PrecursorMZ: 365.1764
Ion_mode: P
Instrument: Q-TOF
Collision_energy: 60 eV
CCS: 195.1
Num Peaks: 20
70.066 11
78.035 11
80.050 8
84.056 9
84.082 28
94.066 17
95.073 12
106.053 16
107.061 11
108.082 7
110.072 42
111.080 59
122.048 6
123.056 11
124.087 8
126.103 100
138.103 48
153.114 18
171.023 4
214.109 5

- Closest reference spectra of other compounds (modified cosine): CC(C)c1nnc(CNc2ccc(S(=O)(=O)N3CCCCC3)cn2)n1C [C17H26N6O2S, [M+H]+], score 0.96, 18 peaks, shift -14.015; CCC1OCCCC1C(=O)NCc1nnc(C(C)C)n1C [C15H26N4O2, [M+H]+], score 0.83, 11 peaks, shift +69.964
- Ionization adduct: [M+H]+
- Neutral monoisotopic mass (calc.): 364.1681
- Which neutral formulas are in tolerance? C14H29N4O3PS (-1.9 ppm), C16H24N6O2S (+2.7 ppm), C14H27F3O7 (-4.8 ppm), C13H25F5N4S (-7.9 ppm), C21H24N4S (-8.4 ppm); 68 CHNOPSFCl formulas within 10 ppm
- Which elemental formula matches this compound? C16H24N6O2S
- SMILES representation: CC(C)c1nnc(CNc2ccc(S(=O)(=O)N3CCCC3)cn2)n1C
